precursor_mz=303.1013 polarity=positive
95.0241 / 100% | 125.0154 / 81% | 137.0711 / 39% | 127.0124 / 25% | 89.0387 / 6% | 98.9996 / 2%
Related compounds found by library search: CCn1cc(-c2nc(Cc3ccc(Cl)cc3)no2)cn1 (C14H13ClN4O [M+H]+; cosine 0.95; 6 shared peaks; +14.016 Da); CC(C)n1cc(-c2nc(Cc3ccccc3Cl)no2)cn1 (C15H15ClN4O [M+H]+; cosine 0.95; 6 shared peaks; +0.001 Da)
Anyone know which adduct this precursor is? [M+H]+
What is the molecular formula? C15H15ClN4O
Exercise: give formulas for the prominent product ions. 125.0154 C7H6Cl+; 89.0387 C7H5+
Hydrogen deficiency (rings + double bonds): 10
Propose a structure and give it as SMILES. n1(CCC)cc(-c2nc(Cc3ccccc3Cl)no2)cn1
Instrument: Bruker timsTOF Pro 2
Which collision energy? 40 eV
CCS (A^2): 170.1
